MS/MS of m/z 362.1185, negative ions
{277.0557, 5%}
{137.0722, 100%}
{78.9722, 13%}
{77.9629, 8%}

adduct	[M-H]-
formula	C17H21N3O4S
groups	methoxy; sulfonamide; benzene ring; pyrazole
smiles	COc1cccc2c1CCC2NS(=O)(=O)c1cnn(C2CCOC2)c1
instrument	Bruker timsTOF Pro 2
collision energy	40 eV
ccs	189.6
